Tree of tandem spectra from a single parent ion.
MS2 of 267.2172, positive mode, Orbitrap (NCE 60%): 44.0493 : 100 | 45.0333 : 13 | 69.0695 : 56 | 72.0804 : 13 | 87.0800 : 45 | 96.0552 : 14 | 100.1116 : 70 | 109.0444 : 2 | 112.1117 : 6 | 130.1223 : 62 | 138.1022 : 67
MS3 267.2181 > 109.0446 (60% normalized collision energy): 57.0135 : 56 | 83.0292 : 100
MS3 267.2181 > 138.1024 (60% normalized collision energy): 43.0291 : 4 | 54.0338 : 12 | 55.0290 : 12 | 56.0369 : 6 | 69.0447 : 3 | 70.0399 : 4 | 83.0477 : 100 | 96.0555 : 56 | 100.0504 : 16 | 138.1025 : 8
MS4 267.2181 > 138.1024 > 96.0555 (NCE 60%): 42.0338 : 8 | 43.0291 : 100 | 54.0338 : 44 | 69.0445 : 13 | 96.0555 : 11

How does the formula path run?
C14H27N4O+ -(C7H15NO)-> C7H12N3+ -(C3H6)-> C4H6N3+
adduct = [M+H]+
formula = C14H26N4O
smiles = CC(N(C)Cc1nnc2n1CCCCC2)C(C)(C)O
